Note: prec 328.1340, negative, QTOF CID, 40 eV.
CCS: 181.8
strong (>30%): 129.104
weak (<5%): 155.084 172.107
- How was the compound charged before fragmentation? [M+HCOO]-
- So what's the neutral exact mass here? 283.1354
- Suggest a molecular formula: C13H21N3O2S
- Major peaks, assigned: 129.104 C6H13N2O-
- Identify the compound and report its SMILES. CC(C)C(=O)NCCNC(=O)NCCc1cccs1
